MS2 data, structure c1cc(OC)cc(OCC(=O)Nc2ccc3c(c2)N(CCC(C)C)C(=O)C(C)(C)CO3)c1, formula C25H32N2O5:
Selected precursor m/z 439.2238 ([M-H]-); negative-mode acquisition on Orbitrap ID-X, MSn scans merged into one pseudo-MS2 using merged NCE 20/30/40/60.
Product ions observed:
439.2239   464 <C25H31N2O5-> | 368.1375   320 <C20H20N2O5-> | 310.1320   386 <C18H18N2O3-> | 254.0695   425 <C14H10N2O3-> | 231.0771   353 <C12H11N2O3-> | 161.0354   1000 | 123.0448   325 <C7H7O2-> | 108.0215   435 <C6H4O2->
